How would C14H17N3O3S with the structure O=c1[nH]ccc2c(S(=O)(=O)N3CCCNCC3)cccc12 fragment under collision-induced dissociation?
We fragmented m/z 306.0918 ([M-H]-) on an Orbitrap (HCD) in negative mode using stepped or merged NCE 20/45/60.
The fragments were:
41.9981 (50, CNO-), 102.0344 (47), 143.0371 (411), 146.0242 (81), 159.0319 (248), 206.9986 (121, C9H5NO3S-), 306.0907 (999, C14H16N3O3S-)
